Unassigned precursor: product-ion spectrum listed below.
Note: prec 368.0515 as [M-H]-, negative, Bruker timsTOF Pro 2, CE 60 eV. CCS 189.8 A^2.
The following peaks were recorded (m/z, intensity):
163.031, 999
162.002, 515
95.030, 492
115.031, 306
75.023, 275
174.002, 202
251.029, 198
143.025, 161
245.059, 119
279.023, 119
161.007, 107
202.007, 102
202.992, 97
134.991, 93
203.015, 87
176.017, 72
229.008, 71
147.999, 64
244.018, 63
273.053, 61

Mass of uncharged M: 369.0583. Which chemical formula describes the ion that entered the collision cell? C18H11FN3O3S-. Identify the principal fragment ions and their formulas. 174.002 C9H4NOS-; 95.030 C6H4F-; 75.023 C6H3-. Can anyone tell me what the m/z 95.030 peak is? C6H4F-. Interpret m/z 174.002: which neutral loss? C9H7FN2O2. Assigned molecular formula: C18H12FN3O3S. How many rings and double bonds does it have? 14. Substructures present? amide; lactam; benzene ring; thiazole; aryl fluoride. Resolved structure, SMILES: O=C1COc2ccc(-c3csc(NC(=O)c4ccccc4F)n3)cc2N1.
